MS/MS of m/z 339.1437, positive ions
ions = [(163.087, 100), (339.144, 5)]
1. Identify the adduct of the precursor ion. [M+H]+
2. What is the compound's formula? C16H17F3N4O
3. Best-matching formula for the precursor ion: C16H18F3N4O+
4. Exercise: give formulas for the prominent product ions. 163.087 C9H11N2O+
5. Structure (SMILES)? Cc1cccc(N(C)C(=O)Cn2nc(C(F)(F)F)c3c2CCC3)n1
6. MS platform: Orbitrap ID-X
7. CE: NCE 15%
